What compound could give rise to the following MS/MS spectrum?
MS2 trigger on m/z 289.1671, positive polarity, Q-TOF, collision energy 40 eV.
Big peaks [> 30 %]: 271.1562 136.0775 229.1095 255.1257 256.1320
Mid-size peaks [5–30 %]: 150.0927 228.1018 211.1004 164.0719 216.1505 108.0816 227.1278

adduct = [M+H]+
formula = C15H20N4O2
smiles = CCc1n[nH]c(NC(=O)c2cc(O)nc(C(C)C)c2)c1C
